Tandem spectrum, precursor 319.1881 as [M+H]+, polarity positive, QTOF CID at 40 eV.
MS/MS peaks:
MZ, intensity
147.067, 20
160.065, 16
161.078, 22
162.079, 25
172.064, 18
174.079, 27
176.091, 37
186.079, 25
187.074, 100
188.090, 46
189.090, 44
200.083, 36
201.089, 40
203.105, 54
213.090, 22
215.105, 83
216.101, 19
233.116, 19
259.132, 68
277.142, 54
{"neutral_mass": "318.1804", "formula": "C15H22N6O2", "rdbe": "8", "groups": "aniline nitrogen, morpholine, pyrazole, pyrimidine", "smiles": "CC(C)OCC1CN(c2ncnc(-n3cccn3)c2N)CCO1"}
